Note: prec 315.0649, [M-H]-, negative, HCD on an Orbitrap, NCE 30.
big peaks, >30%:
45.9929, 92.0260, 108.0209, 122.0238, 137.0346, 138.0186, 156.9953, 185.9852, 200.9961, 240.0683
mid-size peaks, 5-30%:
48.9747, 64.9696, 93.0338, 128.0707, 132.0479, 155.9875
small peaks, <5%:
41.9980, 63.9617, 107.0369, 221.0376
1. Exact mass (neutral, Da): 316.0729
2. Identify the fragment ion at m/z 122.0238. C6H4NO2-
3. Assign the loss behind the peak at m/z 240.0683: CHNO3
4. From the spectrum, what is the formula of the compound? C12H16N2O6S
5. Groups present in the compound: carboxylic acid; nitro; sulfonamide; benzene ring
6. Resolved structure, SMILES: CC(C)CC(NS(=O)(=O)c1ccccc1[N+](=O)[O-])C(=O)O
